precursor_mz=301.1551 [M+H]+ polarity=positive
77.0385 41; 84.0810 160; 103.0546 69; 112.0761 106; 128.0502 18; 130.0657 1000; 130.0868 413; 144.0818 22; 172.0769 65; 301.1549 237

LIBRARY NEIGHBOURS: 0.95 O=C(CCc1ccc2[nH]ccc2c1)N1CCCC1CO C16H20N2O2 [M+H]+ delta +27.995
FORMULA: C17H20N2O3
FRAGMENTS: 130.0868 C6H12NO2+, 130.0657 C9H8N+, 84.0810 C5H10N+
DIAGNOSTIC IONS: 77.0385 = phenyl
SMILES: c1c(CCC(=O)N2CCC(C)(C(=O)O)C2)ccc2[nH]ccc12
INSTRUMENT: Bruker timsTOF Pro 2
COLLISION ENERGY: 20/40/60 eV combined
CCS: 171.3
